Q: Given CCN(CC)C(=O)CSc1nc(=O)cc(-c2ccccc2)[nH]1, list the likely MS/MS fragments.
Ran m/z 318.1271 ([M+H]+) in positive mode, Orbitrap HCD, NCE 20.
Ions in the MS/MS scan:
74.096	39 C4H12N+
217.043	8 C11H9N2OS+
245.038	100 C12H9N2O2S+
318.127	6 C16H20N3O2S+
